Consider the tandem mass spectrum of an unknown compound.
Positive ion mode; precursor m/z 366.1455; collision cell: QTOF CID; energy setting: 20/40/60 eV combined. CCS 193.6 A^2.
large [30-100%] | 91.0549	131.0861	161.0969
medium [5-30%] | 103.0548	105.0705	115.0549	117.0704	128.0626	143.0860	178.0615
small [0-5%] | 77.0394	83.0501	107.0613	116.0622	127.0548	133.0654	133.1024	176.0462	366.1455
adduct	[M+H]+
neutral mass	365.1376
precursor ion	C20H20N3O4+
fragments	161.0969 C11H13O+; 143.0860 C11H11+; 131.0861 C10H11+; 117.0704 C9H9+; 91.0549 C7H7+
formula	C20H19N3O4
rdbe	13
groups	amide, benzene ring
smiles	O=C(Nc1ccc(-c2noc(=O)[nH]2)cc1)C1(c2ccccc2)CCOCC1
name	N-[4-(5-oxo-4,5-dihydro-1,2,4-oxadiazol-3-yl)phenyl]-4-phenyloxane-4-carboxamide
